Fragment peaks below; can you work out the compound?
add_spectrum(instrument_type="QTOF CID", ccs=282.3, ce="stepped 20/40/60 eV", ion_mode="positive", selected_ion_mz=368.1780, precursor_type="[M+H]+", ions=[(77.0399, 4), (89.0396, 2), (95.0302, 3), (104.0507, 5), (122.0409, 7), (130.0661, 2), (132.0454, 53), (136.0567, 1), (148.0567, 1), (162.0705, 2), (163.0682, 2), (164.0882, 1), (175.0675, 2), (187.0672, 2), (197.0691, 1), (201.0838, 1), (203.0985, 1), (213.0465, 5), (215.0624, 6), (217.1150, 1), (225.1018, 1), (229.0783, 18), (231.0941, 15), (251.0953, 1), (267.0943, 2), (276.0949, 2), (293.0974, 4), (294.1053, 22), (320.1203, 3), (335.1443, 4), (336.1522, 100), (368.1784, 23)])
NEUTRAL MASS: 367.1696
PRECURSOR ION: C21H23FN3O2+
FRAGMENTS: 336.1522 C20H19FN3O+, 294.1053 C17H13FN3O+, 229.0783 C13H10FN2O+
NEUTRAL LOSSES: CH4O (methanol) to 336.1522
FORMULA: C21H22FN3O2
GROUPS: amide, methoxy, benzene ring, pyrazole, aryl fluoride
NAME: 1-(4-fluorophenyl)-N-[3-(methoxymethyl)phenyl]-5-(propan-2-yl)-1H-pyrazole-4-carboxamide
SMILES: COCc1cccc(NC(=O)c2cnn(-c3ccc(F)cc3)c2C(C)C)c1
